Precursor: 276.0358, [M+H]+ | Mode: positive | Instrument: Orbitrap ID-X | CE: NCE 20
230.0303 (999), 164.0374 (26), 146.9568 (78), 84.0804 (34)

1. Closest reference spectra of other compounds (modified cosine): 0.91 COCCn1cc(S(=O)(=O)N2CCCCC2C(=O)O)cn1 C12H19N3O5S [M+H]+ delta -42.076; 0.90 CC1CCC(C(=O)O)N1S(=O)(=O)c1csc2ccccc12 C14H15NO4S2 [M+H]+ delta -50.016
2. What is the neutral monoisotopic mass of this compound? 275.0286
3. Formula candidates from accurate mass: C10H13NO4S2 (-0.3 ppm), C13H10ClN3S (+0.5 ppm), C12H12Cl2FNO (+1.9 ppm), C6HF4N9 (-2.1 ppm), C7H11F2NO6S (+3.7 ppm); 19 CHNOPSFCl formulas within 5 ppm
4. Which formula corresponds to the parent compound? C10H13NO4S2
5. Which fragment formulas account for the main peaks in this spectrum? 230.0303 C9H12NO2S2+, 146.9568 C4H3O2S2+, 84.0804 C5H10N+
6. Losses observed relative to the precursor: CH2O2 (formic acid (or H2O + CO)) to 230.0303
7. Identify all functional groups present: carboxylic acid; sulfonamide; piperidine; thiophene
8. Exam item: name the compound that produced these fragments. 1-(thiophene-2-sulfonyl)piperidine-2-carboxylic acid
9. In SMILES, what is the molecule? O=C(O)C1CCCCN1S(=O)(=O)c1cccs1
